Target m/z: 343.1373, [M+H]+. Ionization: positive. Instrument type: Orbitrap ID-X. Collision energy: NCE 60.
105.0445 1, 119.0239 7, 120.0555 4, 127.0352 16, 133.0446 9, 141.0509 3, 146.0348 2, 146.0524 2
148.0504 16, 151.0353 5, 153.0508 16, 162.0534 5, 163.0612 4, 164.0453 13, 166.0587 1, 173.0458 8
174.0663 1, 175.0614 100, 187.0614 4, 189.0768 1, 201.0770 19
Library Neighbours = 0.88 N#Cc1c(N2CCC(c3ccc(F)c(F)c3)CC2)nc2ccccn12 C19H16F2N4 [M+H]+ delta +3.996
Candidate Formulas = C11H23ClN4O6 (-1.7 ppm), C18H16F2N4O (+2.4 ppm), C16H21F2N2O2P (-2.5 ppm), C11H24FN4O3PS (+2.8 ppm); 35 CHNOPSFCl formulas within 5 ppm
Formula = C18H16F2N4O
Precursor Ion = C18H17F2N4O+
Smiles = O=c1[nH]cnc2c(N3CCC(c4ccc(F)c(F)c4)CC3)nccc12
